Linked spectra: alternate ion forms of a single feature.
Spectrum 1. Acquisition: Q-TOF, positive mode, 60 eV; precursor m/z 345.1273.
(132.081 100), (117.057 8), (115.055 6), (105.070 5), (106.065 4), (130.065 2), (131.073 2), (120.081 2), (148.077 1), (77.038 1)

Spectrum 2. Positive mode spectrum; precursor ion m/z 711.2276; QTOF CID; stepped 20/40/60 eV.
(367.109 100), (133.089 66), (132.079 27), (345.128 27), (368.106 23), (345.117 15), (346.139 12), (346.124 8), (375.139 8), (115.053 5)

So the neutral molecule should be 344.1200 from 345.1273 as [M+H]+; 344.1192 from 711.2276 as [2M+Na]+.
Question: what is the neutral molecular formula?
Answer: C18H20N2O3S
Question: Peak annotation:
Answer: from the [2M+Na]+ precursor, 367.109 C18H20N2NaO3S+; 133.089 C9H11N+
Question: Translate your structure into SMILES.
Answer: CC(=O)Nc1cc(S(=O)(=O)Nc2ccc3c(c2)CCC3)ccc1C
